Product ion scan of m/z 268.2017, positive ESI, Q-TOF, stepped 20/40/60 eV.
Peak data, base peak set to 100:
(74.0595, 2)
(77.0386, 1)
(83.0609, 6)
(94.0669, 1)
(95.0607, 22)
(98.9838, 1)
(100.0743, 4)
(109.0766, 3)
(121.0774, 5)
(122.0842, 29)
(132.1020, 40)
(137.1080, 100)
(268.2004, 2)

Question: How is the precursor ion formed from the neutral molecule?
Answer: [M+H]+
Question: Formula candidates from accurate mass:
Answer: C14H25N3O2 (-0.9 ppm), C9H26ClN7 (+2.3 ppm), C11H26FN3O3 (-5.2 ppm), C12H24F3N3 (+8.2 ppm); 7 CHNOPSFCl formulas within 10 ppm
Question: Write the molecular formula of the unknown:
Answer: C14H25N3O2
Question: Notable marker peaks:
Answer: 100.0743 = methylene-morpholinium
Question: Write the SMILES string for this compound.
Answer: COCC1CN(Cc2c[nH]nc2C(C)(C)C)CCO1
Question: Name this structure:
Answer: 4-[(3-tert-butyl-1H-pyrazol-4-yl)methyl]-2-(methoxymethyl)morpholine
